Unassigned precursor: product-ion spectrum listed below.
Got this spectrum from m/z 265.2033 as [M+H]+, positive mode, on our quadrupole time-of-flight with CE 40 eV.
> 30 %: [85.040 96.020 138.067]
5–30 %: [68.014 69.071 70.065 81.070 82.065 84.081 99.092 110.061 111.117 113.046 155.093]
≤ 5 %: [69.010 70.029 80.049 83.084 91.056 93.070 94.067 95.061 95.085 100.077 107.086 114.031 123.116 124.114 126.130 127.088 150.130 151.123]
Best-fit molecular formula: C14H24N4O. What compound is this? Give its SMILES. n1nc(C(=O)NC2CCCC(C)(C)C2)cn1C(C)C.
